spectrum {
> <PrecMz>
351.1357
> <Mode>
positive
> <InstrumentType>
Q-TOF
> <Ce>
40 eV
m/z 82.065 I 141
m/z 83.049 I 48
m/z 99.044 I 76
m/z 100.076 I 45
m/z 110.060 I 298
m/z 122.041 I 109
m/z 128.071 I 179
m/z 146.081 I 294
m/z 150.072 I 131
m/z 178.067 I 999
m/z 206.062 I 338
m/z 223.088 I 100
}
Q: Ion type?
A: [M+H]+
Q: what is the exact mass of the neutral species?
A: 350.1278
Q: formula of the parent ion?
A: C17H20FN2O5+
Q: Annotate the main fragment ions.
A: 206.062 C11H9FNO2+; 178.067 C10H9FNO+; 146.081 C6H12NO3+; 128.071 C6H10NO2+; 110.060 C6H8NO+
Q: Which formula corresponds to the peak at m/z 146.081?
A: C6H12NO3+
Q: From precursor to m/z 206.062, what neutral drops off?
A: C6H11NO3
Q: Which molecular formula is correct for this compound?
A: C17H19FN2O5
Q: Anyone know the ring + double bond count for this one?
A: 9
Q: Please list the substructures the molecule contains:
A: carboxylic acid; amide; lactam; alcohol; benzene ring; piperidine; aryl fluoride
Q: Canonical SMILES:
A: O=C(C1CCN(c2ccc(F)cc2)C1=O)N1CCC(O)(C(=O)O)CC1
Q: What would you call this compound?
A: 1-[1-(4-fluorophenyl)-2-oxopyrrolidine-3-carbonyl]-4-hydroxypiperidine-4-carboxylic acid
